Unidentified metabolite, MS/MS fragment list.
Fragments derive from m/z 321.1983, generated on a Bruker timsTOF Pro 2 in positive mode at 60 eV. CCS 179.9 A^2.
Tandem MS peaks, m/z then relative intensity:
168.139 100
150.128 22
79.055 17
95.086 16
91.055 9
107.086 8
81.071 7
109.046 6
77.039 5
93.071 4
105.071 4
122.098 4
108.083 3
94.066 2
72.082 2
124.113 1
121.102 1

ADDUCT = [M+H]+
NEUTRAL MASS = 320.1900
PRECURSOR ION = C18H26FN2O2+
FRAGMENTS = 168.139 C10H18NO+, 109.046 C7H6F+, 95.086 C7H11+, 81.071 C6H9+
DIAGNOSTIC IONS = 109.046 = fluorobenzyl
FORMULA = C18H25FN2O2
RDBE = 7
GROUPS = amide; alcohol; tertiary amine; benzene ring; pyrrolidine; aryl fluoride
SMILES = OC1CCC2CN(C(C)C(=O)NCc3ccc(F)cc3)CC2C1
